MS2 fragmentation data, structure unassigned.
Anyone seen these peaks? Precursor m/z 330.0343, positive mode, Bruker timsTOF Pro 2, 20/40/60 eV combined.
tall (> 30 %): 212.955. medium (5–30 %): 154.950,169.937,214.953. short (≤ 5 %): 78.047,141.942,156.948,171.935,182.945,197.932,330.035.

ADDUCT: [M+H]+
FORMULA: C13H16BrNO4
SMILES: CCN(CCC(=O)O)C(=O)c1ccc(Br)cc1OC
